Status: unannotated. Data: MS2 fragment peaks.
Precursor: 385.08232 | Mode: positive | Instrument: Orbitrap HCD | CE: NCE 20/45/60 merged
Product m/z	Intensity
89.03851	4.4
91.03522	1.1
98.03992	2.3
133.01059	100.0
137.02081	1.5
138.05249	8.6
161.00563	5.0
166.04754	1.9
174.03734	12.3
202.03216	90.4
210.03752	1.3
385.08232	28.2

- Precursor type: [M+H]+
- Annotate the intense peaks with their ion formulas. 202.03216 C11H8NOS+, 138.05249 C5H7F3N+
- Identify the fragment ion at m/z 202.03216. C11H8NOS+
- Anyone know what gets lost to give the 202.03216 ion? C6H8F3NO2
- Which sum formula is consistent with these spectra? C17H15F3N2O3S
- Moieties: carboxylic acid, amide, benzene ring, pyrrolidine, thiazole, trifluoromethyl
- Assigned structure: Cc1nc(-c2ccccc2)c(C(=O)N2CC(C(=O)O)C(C(F)(F)F)C2)s1
